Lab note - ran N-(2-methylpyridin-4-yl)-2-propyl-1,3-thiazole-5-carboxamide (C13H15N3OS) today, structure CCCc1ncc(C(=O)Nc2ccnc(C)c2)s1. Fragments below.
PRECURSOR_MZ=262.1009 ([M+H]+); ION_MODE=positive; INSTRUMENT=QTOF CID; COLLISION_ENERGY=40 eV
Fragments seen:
above 30% of base peak: 126.038 [C6H8NS+]
5-30%: 83.991 [C3H2NS+]; 109.077 [C6H9N2+]; 110.061; 154.033 [C7H8NOS+]
below 5%: 135.056 [C7H7N2O+]
